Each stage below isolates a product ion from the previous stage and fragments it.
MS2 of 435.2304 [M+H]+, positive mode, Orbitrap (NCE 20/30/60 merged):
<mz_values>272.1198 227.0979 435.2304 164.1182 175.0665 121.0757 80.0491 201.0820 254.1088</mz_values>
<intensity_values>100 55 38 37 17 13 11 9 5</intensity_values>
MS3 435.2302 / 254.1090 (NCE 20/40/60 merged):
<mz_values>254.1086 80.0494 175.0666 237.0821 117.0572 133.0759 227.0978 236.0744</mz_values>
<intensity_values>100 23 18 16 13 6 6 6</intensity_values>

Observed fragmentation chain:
C24H28FN6O+, minus C9H15N3O gives C15H13FN3+
Q: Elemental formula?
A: C24H27FN6O
Q: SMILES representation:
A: O=C(c1cnn(-c2cccc(F)c2)c1C1CCNCC1)N1CCN(c2ccccn2)CC1
Q: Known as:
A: 1-[1-(3-FLUOROPHENYL)-5-(PIPERIDIN-4-YL)-1H-PYRAZOLE-4-CARBONYL]-4-(PYRIDIN-2-YL)PIPERAZINE
